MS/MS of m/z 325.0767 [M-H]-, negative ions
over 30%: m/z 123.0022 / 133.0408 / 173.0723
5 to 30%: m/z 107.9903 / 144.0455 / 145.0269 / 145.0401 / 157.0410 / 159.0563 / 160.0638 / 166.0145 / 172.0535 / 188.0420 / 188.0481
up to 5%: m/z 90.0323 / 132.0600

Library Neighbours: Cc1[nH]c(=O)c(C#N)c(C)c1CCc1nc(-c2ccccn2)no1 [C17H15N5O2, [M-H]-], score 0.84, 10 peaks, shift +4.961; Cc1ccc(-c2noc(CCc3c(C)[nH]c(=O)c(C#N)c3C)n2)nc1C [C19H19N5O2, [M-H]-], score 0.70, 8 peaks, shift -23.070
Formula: C16H14N4O2S
Precursor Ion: C16H13N4O2S-
Fragments: 173.0723 C10H9N2O-; 133.0408 C7H5N2O-; 123.0022 C5H3N2S-
Smiles: Cc1[nH]c(=O)c(C#N)c(C)c1CCc1nc(-c2ccsc2)no1
Instrument: Bruker timsTOF Pro 2
Collision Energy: 60 eV
Ccs: 197.4
